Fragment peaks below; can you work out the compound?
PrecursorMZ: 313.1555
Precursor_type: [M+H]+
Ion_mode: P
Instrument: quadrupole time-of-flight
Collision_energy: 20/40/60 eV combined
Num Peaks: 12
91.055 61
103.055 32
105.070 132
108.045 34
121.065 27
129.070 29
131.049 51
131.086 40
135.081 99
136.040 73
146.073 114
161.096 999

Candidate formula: C18H20N2O3
What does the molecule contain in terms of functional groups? amide, methoxy, benzene ring
Best-matching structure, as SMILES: COc1ccc2c(c1)CCCN(C(=O)c1ncoc1C1CC1)C2
